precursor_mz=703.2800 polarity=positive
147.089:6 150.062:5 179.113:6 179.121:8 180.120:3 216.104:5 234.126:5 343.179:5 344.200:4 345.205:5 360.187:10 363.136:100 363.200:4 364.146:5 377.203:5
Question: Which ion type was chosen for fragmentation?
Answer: [2M+Na]+
Question: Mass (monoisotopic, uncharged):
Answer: 340.1457
Question: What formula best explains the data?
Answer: C16H24N2O4S
Question: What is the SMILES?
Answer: C1CCCCC(O)(CNC(=O)c2cccc(S(N)(=O)=O)c2C)C1
Question: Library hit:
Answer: N-[(1-hydroxycycloheptyl)methyl]-2-methyl-3-sulfamoylbenzamide
Question: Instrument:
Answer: Bruker timsTOF Pro 2
Question: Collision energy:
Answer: 40 eV
Question: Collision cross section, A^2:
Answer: 259.8
